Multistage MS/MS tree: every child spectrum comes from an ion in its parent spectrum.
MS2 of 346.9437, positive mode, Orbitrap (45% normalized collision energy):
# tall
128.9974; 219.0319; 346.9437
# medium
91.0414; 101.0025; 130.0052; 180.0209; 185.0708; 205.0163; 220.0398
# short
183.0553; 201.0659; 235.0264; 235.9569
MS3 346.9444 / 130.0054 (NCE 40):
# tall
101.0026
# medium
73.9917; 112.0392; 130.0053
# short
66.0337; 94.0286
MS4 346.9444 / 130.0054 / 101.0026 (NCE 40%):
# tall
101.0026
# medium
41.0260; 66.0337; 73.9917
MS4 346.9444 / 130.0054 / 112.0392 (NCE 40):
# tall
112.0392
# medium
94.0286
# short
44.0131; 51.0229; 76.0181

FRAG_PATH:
C11H9ClIN2O+, minus C6H4IN gives C5H5ClNO+, minus CHO gives C4H4ClN+
Adduct	[M+H]+
Formula	C11H8ClIN2O
Smiles	c1(C)nc(I)ccc1Oc1ccnc(Cl)c1
Name	3-((2-chloropyridin-4-yl)oxy)-6-iodo-2-methylpyridine
